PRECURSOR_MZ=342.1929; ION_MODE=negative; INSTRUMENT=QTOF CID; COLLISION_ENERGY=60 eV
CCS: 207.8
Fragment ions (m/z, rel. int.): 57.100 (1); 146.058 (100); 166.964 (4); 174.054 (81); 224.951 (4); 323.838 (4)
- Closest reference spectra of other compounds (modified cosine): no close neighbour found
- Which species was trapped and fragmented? [M-H]-
- Formulas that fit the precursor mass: C18H25N5O2 (-1.9 ppm), C13H28F3N5S (-4.6 ppm), C16H30N3O3P (-6.7 ppm); 28 CHNOPSFCl formulas within 10 ppm
- What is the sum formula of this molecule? C18H25N5O2
- Main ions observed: 146.058 C7H6N4-
- Structural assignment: Cc1nn(C)c2ncc(NC(=O)N3CCC(OC4CCC4)CC3)cc12
